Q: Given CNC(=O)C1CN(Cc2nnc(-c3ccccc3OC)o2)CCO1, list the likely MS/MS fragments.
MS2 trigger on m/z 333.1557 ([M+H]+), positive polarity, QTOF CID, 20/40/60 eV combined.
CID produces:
86.061;9 [C4H8NO+] 98.061;6 [C5H8NO+] 100.076;2 [C5H10NO+] 114.056;9 [C5H8NO2+] 157.098;100 [C7H13N2O2+] 333.156;16 [C16H21N4O4+]
CCS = 179.2
